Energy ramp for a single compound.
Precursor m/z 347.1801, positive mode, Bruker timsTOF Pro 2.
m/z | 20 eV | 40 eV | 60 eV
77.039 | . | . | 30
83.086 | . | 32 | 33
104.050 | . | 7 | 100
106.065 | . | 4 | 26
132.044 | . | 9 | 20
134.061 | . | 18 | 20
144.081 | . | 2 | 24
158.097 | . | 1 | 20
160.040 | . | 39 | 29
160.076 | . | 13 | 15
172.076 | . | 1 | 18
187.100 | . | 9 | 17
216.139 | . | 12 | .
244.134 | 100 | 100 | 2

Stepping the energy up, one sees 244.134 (C15H18NO2+) lose its lead to 104.050 (C7H6N+).
1. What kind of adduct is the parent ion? [M+H]+
2. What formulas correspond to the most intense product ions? 244.134 C15H18NO2+; 216.139 C14H18NO+; 187.100 C12H13NO+; 172.076 C11H10NO+; 160.076 C10H10NO+; 160.040 C9H6NO2+; 158.097 C11H12N+; 144.081 C10H10N+
3. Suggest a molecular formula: C19H26N2O2S
4. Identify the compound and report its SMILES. C=CC(C)(CC)C(=O)Nc1cccc(C(=O)N2CCSCC2)c1C
